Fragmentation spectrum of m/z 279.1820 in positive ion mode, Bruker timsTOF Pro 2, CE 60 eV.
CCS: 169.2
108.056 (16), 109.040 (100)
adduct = [M+H]+
candidate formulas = C14H22N4O2 (+1.6 ppm), C11H23FN4O3 (-2.5 ppm), C9H23ClN8 (+4.7 ppm); 7 CHNOPSFCl formulas within 10 ppm
formula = C14H22N4O2
smiles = Cc1cc(C(=O)N2CCN(C3CCCC3O)CC2)[nH]n1
